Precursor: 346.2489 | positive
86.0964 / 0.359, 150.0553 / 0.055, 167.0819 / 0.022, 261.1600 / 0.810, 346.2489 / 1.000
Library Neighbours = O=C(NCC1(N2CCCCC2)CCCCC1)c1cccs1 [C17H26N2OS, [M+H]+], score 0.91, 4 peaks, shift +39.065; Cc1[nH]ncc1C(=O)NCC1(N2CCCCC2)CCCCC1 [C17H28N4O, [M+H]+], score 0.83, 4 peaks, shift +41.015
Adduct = [M+H]+
Candidate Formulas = C20H31N3O2 (0.0 ppm), C10H29F2N9O2 (+1.1 ppm), C15H31F4N3O (+3.8 ppm); 8 CHNOPSFCl formulas within 5 ppm
Formula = C20H31N3O2
Fragments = 261.1600 C15H21N2O2+; 150.0553 C8H8NO2+; 86.0964 C5H12N+
Groups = amide, methoxy, tertiary amine, pyridine, piperidine
Smiles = c1(CC(=O)NCC2(N3CCCCC3)CCCCC2)ccc(OC)cn1
Instrument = Orbitrap ID-X
Collision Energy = NCE 20
